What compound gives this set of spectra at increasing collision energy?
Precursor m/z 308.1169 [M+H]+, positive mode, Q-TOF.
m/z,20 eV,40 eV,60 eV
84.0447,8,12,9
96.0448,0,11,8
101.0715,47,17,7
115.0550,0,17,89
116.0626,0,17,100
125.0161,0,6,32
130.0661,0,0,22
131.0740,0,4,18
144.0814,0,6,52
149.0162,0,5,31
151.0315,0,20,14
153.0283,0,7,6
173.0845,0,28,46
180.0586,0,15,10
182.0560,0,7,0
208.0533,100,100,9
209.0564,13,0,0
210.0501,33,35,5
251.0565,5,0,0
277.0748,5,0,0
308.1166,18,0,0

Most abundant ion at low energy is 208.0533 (C11H11ClNO+); at high energy it is 116.0626 (C9H8+).
1. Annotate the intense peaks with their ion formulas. 208.0533 C11H11ClNO+; 180.0586 C10H11ClN+; 151.0315 C9H8Cl+; 149.0162 C9H6Cl+; 144.0814 C10H10N+; 131.0740 C9H9N+; 130.0661 C9H8N+; 125.0161 C7H6Cl+
2. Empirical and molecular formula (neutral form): C15H18ClN3O2
3. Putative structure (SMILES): CN1C(=O)CC(NC(=O)N2CCC2)C1c1ccc(Cl)cc1
